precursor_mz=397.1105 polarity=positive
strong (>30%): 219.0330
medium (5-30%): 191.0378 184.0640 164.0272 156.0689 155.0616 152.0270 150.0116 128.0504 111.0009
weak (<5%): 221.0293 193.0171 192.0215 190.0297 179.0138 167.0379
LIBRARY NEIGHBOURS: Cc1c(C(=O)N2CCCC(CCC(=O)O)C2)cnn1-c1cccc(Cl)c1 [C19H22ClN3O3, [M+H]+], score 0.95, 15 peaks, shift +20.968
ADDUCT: [M+H]+
FORMULA: C17H21ClN4O3S
SMILES: Cc1c(C(=O)N2CCC(CS(N)(=O)=O)CC2)cnn1-c1ccccc1Cl
INSTRUMENT: Bruker timsTOF Pro 2
COLLISION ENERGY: 60 eV
CCS: 194.4
